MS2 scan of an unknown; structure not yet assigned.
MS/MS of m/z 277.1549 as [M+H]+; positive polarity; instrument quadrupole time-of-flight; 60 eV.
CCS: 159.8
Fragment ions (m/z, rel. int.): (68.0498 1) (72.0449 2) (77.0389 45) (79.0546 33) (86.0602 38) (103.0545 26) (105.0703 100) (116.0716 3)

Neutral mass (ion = [M+H]+): 277.1549 - 1.0073 = 276.1476 Da.
Accurate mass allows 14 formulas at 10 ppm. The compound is C15H20N2O3 (+0.8 ppm, 7 rings plus double bonds).
Taking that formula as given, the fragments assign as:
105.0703 C8H9+, loss of C7H12N2O3
103.0545 C8H7+, loss of C7H14N2O3
86.0602 C4H8NO+, loss of C11H13NO2
79.0546 C6H7+, loss of C9H14N2O3
77.0389 C6H5+, loss of C9H16N2O3; phenyl
Annotation: CNC(=O)C1CN(C(=O)Cc2cccc(C)c2)CCO1, C15H20N2O3
